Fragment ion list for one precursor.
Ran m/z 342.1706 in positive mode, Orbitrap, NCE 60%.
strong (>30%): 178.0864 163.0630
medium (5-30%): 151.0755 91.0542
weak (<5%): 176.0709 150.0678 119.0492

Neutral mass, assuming [M+H]+: 342.1706 - 1.0073 = 341.1633 Da.
Note: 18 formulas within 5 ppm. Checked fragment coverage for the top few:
C13H23N7O2S -0.2 ppm, 100%
C17H24FNO5 -1.5 ppm, 100%
C20H23NO4 +1.8 ppm, 100%
C15H24ClN5O2 +4.3 ppm, 100%
Parsimony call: C20H23NO4 (+1.8 ppm, RDBE 10) beats C13H23N7O2S, which covers the fragments equally but needs more heteroatom kinds.
Subformula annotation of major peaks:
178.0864 C10H12NO2+, loss of C10H12O2
163.0630 C9H9NO2+, loss of C11H15O2
151.0755 C9H11O2+, loss of C11H13NO2
119.0492 C8H7O+, loss of C12H17NO3
91.0542 C7H7+, loss of C13H17NO4; benzyl/tropylium
Reported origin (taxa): Annona leptopetala, Guatteria friesiana and others
Assigned: (+)-Corypalmine / C20H23NO4 / COc1cc2c(cc1O)CCN1Cc3c(ccc(OC)c3OC)CC21
